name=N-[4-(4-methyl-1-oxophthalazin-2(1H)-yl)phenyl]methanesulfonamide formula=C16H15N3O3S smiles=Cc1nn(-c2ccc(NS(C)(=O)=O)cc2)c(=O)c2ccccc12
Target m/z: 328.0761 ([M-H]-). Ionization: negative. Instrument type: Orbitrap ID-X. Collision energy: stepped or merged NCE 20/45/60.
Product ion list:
+++ over 30%	328.0762 [C16H14N3O3S-], 144.0454 [C9H6NO-]
++ 5 to 30%	313.0536 [C15H11N3O3S-], 211.0185, 183.0233, 78.9856 [CH3O2S-], 76.9700 [CHO2S-], 63.9620 [O2S-]
+ up to 5%	249.0917 [C15H11N3O-], 235.0759, 234.0677 [C14H8N3O-], 104.0377
